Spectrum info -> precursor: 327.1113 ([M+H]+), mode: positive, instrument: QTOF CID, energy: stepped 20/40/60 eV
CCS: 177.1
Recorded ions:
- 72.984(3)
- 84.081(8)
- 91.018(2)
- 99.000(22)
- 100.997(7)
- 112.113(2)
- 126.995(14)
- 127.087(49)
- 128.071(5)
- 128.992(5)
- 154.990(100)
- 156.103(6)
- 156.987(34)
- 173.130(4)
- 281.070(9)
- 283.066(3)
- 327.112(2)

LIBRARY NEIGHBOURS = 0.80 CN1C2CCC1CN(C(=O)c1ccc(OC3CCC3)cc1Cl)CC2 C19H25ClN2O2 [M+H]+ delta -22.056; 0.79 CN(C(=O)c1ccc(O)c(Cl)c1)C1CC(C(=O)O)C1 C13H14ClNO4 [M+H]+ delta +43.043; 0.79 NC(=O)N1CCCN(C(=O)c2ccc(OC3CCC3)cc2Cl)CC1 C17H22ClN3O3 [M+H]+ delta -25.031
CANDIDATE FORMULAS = C11H20FN2O6P (-0.9 ppm), C15H19ClN2O4 (+2.1 ppm), C11H12F2N8O2 (-3.4 ppm); 63 CHNOPSFCl formulas within 10 ppm
FORMULA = C15H19ClN2O4
SMILES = CCOC(=O)N1CCC(NC(=O)c2ccc(O)c(Cl)c2)CC1
NAME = ethyl 4-(3-chloro-4-hydroxybenzamido)piperidine-1-carboxylate
